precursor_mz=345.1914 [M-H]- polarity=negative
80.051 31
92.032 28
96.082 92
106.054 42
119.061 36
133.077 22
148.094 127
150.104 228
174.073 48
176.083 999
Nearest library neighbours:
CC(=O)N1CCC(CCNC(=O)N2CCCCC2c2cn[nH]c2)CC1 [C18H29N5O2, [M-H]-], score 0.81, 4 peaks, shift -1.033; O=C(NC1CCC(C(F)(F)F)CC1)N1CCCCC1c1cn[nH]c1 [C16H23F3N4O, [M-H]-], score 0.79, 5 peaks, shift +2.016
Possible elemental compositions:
C16H25F3N4O (+1.8 ppm), C12H27N8O2P (-2.3 ppm), C13H26N6O5 (+6.4 ppm), C15H27FN4O4 (-8.5 ppm); 30 CHNOPSFCl formulas within 10 ppm
Neutral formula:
C16H25F3N4O
Assigned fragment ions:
176.083 C9H10N3O-, 174.073 C8H10F2NO-, 150.104 C8H12N3-, 148.094 C7H12F2N-, 119.061 C7H7N2-, 106.054 C6H6N2-, 96.082 C6H10N-, 80.051 C5H6N-
Give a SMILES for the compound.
CC(C)(C)CC(NC(=O)N1CCCCC1c1cn[nH]c1)C(F)(F)F
Instrument:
Bruker timsTOF Pro 2
CE:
40 eV
CCS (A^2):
176.9
